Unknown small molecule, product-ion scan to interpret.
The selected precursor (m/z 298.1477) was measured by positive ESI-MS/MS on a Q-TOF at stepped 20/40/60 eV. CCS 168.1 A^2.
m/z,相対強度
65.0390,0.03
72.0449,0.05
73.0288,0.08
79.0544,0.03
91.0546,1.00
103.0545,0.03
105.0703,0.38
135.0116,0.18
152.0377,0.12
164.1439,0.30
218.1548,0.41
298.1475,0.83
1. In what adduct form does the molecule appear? [M+H]+
2. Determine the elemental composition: C15H23NO3S
3. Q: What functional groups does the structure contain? amide; benzene ring
4. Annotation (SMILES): CC(C)(CNC(=O)CCS(C)(=O)=O)Cc1ccccc1
5. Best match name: N-(2,2-dimethyl-3-phenylpropyl)-3-methanesulfonylpropanamide
